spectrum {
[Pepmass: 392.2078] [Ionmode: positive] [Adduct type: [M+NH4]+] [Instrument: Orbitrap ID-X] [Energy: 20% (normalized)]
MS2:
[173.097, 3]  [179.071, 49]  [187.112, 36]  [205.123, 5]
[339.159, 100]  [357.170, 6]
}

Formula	C21H26O6
Groups	alcohol, methoxy, benzene ring
Smiles	COc1cc(CCc2ccc(OCC(O)C(C)(C)O)cc2)cc2c1OCO2
